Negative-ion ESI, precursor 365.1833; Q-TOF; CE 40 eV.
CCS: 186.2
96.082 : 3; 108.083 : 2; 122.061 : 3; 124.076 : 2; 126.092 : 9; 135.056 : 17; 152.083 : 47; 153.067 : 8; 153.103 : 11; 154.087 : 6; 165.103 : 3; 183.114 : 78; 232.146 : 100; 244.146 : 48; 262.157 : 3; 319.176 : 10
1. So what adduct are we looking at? [M+HCOO]-
2. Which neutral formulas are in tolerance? C16H24N4O3 (+0.8 ppm), C16H32O2S2 (+2.3 ppm), C10H25N8O2P (+4.0 ppm), C14H23F3N4O (+8.4 ppm), C16H29FO3S (+9.2 ppm); 19 CHNOPSFCl formulas within 10 ppm
3. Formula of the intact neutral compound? C16H24N4O3
4. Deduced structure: CNC(=O)C12CCOCC1CN(C(=O)CCc1cncn1C)C2
